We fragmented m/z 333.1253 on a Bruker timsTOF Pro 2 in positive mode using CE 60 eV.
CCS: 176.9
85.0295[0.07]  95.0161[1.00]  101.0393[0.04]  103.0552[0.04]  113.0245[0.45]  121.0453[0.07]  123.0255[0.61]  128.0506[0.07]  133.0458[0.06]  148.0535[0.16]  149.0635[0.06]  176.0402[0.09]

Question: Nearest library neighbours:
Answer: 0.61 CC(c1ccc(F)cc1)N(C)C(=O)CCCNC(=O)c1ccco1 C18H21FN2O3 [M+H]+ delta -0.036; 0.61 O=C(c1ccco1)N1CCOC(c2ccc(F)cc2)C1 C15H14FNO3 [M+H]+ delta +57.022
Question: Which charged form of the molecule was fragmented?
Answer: [M+H]+
Question: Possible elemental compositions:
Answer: C17H17FN2O4 (+2.4 ppm), C8H22FN6O3PS (-4.7 ppm), C20H16N2O3 (+5.8 ppm), C12H26ClO6P (+7.4 ppm); 76 CHNOPSFCl formulas within 10 ppm
Question: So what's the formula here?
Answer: C17H17FN2O4
Question: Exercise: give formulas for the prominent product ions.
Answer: 176.0402 C9H5FN2O+, 149.0635 C9H8FN+, 85.0295 C4H5O2+
Question: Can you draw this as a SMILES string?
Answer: CCOC(=O)C1(C(=O)Nc2noc(-c3ccccc3F)c2C)CC1
